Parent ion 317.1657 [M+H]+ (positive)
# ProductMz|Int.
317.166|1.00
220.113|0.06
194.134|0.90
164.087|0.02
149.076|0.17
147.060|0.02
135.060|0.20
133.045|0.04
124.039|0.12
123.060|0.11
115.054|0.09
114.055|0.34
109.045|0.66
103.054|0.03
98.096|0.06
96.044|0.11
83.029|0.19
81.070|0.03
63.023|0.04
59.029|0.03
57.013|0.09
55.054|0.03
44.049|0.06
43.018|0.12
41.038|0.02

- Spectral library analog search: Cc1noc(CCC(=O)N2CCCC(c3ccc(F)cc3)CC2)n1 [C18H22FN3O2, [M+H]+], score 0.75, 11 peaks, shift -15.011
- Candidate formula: C18H21FN2O2
- Looking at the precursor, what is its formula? C18H22FN2O2+
- Peak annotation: 194.134 C12H17FN+; 149.076 C10H10F+; 135.060 C9H8F+; 124.039 C6H6NO2+; 109.045 C7H6F+
- Is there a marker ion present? 109.045 = fluorobenzyl
- Elucidated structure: Cc1cc(CC(=O)N2CCCC(c3ccc(F)cc3)CC2)no1
- Instrument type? Orbitrap ID-X, MSn scans merged into one pseudo-MS2
- Collision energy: NCE 20/40/45/60 merged
